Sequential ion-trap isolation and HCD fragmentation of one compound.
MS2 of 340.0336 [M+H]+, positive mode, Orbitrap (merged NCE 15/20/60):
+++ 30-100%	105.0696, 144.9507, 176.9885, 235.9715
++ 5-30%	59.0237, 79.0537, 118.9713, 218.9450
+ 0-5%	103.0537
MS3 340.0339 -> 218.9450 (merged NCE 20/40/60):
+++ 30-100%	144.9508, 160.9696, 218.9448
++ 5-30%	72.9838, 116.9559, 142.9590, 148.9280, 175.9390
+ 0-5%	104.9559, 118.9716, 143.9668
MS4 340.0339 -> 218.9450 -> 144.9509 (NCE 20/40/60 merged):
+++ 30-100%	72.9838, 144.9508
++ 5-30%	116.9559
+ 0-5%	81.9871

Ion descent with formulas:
C14H15ClN3OS2+ -(C8H11N)-> C6H4ClN2OS2+ -(CH2N2S)-> C5H2ClOS+
formula: C14H14ClN3OS2
class: Organoheterocyclic compounds > Thiophenes > Thiophene carboxylic acids and derivatives
name: 2-[(5-chloro-2-thienyl)carbonyl]-N-(1-phenylethyl)hydrazinecarbothioamide
smiles: c1cc(Cl)sc1C(=O)NNC(=S)NC(C)c1ccccc1
